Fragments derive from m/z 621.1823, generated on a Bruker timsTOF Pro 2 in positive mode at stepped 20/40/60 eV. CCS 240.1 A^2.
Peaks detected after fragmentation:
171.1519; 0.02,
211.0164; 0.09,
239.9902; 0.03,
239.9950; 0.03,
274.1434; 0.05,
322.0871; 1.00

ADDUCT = [2M+Na]+
FORMULA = C14H15F2NO4
